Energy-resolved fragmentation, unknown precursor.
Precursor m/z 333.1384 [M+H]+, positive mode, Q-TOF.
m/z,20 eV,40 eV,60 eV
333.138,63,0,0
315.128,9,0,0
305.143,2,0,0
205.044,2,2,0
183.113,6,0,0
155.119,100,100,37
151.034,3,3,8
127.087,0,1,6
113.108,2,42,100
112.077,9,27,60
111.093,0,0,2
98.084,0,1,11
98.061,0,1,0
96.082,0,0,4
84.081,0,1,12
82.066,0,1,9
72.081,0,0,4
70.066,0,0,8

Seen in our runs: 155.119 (C8H15N2O+) tops the low-energy scan, 113.108 (C6H13N2+) tops the high-energy scan.
- Annotated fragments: 155.119 C8H15N2O+; 113.108 C6H13N2+; 112.077 C6H10NO+; 98.084 C5H10N2+; 84.081 C5H10N+
- Formula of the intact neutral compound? C16H20N4O2S
- Identify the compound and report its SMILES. CC(C(=O)Nc1nc2ccccc2s1)N1CCC(=O)N(C)CC1
- Identified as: N-(1,3-benzothiazol-2-yl)-2-(4-methyl-5-oxo-1,4-diazepan-1-yl)propanamide
